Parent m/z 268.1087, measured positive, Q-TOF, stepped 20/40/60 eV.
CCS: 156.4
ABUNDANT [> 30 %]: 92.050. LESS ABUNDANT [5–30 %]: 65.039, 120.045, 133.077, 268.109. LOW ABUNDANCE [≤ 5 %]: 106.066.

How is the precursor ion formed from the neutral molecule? [M+H]+. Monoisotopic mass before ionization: 267.1008. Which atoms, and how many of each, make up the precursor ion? C15H14N3O2+. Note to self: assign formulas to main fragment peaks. 133.077 C8H9N2+; 120.045 C7H6NO+; 92.050 C6H6N+. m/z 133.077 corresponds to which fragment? C8H9N2+. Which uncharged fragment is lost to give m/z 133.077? C7H5NO2. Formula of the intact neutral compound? C15H13N3O2. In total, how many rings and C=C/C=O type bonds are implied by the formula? 11. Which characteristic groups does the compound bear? amide; benzene ring; pyridine. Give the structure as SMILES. Cc1cccc(C(=O)N(C)c2nc3ccccc3o2)n1.
